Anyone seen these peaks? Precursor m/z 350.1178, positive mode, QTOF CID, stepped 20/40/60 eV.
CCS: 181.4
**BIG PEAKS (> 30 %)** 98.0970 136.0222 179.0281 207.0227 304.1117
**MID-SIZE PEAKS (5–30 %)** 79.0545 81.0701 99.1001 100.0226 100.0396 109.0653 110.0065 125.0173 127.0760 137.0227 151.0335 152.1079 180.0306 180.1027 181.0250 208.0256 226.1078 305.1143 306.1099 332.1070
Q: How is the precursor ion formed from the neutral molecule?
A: [M+H]+
Q: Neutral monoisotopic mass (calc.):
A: 349.1096
Q: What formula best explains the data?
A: C16H19N3O4S
Q: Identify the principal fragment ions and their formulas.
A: 304.1117 C15H18N3O2S+; 179.0281 C8H7N2OS+; 98.0970 C6H12N+
Q: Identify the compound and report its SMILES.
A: c1csc(-c2noc(CCC(=O)NC3(C(=O)O)CCCCC3)n2)c1
Q: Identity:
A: 1-{3-[3-(thiophen-2-yl)-1,2,4-oxadiazol-5-yl]propanamido}cyclohexane-1-carboxylic acid
